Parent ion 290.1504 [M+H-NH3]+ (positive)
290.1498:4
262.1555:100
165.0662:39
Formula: C15H22N4O3
Fragments: 262.1555 C14H20N3O2+, 165.0662 C8H9N2O2+
Smiles: CCCn1nc(C(=O)N(C)C2(C(N)=O)CCCC2)ccc1=O
Instrument: Bruker timsTOF Pro 2
Collision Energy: 20 eV
Ccs: 167.2
